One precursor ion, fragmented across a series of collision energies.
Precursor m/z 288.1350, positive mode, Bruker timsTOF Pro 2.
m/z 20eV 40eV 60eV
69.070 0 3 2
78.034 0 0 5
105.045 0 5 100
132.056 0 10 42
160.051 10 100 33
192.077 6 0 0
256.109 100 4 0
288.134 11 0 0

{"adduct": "[M+H]+", "fragments": "256.109 C14H14N3O2+, 160.051 C8H6N3O+, 132.056 C7H6N3+", "formula": "C15H17N3O3", "smiles": "C(=O)(Nc1nc2c(C(=O)OC)cccc2[nH]1)C1CC(C)C1", "name": "methyl 2-(3-methylcyclobutaneamido)-1H-1,3-benzodiazole-4-carboxylate"}
